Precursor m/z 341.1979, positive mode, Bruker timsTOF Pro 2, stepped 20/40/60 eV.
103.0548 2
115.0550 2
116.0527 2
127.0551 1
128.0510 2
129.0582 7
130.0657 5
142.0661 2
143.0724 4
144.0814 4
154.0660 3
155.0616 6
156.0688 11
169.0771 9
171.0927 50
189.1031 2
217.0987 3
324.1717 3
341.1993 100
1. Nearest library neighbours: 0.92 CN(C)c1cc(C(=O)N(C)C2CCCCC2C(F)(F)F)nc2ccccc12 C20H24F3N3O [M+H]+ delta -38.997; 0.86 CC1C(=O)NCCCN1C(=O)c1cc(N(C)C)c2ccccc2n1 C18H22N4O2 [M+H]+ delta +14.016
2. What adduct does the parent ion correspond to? [M+H]+
3. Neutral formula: C19H24N4O2
4. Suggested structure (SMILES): CN(C)c1cc(C(=O)N2CCC(CC(N)=O)CC2)nc2ccccc12
